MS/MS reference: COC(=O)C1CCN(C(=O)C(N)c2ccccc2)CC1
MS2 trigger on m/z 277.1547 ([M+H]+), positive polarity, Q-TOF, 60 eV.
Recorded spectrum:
91.0547 = 100 / 79.0552 = 44 / 106.0656 = 37 / 82.0661 = 20 / 77.0396 = 16 / 104.0500 = 12 / 118.0656 = 11 / 172.1129 = 8 / 232.1343 = 8 / 84.0819 = 7 / 128.0624 = 5 / 95.0497 = 4 / 105.0701 = 4 / 65.0394 = 4 / 144.0820 = 3 / 112.0762 = 3 / 80.0510 = 3 / 117.0581 = 3 / 71.0499 = 3 / 129.0700 = 2
